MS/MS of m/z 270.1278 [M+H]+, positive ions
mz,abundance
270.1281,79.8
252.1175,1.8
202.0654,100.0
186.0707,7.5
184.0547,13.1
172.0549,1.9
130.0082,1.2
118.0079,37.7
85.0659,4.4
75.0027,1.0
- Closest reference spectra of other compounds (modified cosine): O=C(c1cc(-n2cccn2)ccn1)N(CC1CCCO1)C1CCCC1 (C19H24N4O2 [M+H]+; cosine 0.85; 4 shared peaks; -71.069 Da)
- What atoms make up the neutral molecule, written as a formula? C12H19N3O2S
- Exercise: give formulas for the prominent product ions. 202.0654 C7H12N3O2S+; 186.0707 C7H12N3OS+; 184.0547 C7H10N3OS+; 118.0079 C2H4N3OS+; 85.0659 C5H9O+
- Putative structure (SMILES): C1CCCC1Sc1n[nH]c(=O)n1CC1CCCO1
- MS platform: Bruker timsTOF Pro 2
- CE: 20/40/60 eV combined
- CCS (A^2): 161.8
